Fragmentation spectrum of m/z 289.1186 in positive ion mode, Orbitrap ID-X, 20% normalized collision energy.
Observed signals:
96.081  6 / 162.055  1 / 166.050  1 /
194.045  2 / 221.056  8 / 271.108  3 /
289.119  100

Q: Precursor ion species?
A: [M+H]+
Q: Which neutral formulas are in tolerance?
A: C15H16N2O4 (+1.1 ppm), C13H18F2N2OS (+1.8 ppm), C12H20ClF3O2 (+3.2 ppm); 19 CHNOPSFCl formulas within 5 ppm
Q: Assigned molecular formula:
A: C15H16N2O4
Q: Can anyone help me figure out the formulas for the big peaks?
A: 221.056 C10H9N2O4+, 96.081 C6H10N+
Q: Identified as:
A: Oxotomaymycin
Q: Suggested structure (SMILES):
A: CC=C1CC2C(=O)Nc3cc(O)c(OC)cc3C(=O)N2C1
